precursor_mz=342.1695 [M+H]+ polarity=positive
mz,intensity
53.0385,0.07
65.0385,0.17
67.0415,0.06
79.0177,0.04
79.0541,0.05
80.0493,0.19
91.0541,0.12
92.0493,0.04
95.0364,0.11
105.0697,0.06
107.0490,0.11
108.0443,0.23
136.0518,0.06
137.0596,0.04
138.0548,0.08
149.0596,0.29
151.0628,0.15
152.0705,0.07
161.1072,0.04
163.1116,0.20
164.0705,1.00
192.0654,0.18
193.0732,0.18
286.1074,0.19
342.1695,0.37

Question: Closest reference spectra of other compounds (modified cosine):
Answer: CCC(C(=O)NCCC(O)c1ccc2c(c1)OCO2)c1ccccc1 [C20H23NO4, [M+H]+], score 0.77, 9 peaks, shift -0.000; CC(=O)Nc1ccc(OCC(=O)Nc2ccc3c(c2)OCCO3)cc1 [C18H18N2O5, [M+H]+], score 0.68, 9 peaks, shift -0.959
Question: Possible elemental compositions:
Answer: C15H24ClN5O2 (+1.1 ppm), C20H23NO4 (-1.4 ppm), C13H29ClN3O3P (-3.8 ppm); 22 CHNOPSFCl formulas within 5 ppm
Question: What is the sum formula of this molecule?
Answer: C20H23NO4
Question: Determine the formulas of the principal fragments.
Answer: 286.1074 C16H16NO4+, 193.0732 C10H11NO3+, 192.0654 C10H10NO3+, 164.0705 C9H10NO2+, 163.1116 C11H15O+, 108.0443 C6H6NO+, 80.0493 C5H6N+, 65.0385 C5H5+
Question: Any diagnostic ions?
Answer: 91.0541 = benzyl/tropylium
Question: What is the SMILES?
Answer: C(=O)(COc1ccc(C(C)CC)cc1)Nc1ccc2c(c1)OCCO2
Question: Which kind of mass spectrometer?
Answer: Orbitrap ID-X, MSn scans merged into one pseudo-MS2
Question: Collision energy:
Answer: stepped or merged NCE 20/30/40/60
